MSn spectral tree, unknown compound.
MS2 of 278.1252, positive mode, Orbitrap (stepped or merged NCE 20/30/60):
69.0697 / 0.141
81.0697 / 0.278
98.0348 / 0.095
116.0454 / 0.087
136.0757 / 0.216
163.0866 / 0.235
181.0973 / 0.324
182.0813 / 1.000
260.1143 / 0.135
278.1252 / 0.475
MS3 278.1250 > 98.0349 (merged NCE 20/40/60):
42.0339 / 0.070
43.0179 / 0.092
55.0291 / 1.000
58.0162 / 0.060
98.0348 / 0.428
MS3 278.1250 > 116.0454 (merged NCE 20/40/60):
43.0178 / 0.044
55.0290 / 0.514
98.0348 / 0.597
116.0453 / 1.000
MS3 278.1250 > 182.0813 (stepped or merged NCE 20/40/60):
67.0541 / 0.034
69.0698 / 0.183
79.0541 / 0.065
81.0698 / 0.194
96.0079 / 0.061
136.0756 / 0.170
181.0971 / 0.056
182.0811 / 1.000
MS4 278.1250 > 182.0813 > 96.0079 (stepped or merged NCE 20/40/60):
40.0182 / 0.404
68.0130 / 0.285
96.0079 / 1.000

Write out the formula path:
C12H16N5O3+ -(C9H12N2O2)-> C3H4N3O+
1. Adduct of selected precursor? [M+H]+
2. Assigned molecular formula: C12H15N5O3
3. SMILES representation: O=C(NCc1nc(=O)[nH][nH]1)c1coc(C2CCCC2)n1
